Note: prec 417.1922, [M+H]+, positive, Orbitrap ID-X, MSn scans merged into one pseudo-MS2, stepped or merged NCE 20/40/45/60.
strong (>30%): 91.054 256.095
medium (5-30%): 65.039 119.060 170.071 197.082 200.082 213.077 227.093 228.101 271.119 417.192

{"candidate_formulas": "C15H26FN8O3P (-0.1 ppm), C24H24N4O3 (+0.2 ppm), C20H29FO8 (+0.7 ppm), C13H26F6N4O4 (-2.2 ppm), C23H29ClN2O3 (-4.2 ppm); 68 CHNOPSFCl formulas within 5 ppm", "formula": "C24H24N4O3", "fragments": "271.119 C14H15N4O2+, 227.093 C12H11N4O+, 91.054 C7H7+", "groups": "amide; methoxy; benzene ring; imidazole", "smiles": "c1(OC)ccc2nc(-c3ccc(OC)c(NC(=O)C(CC)c4ccccc4)c3)cn2n1"}
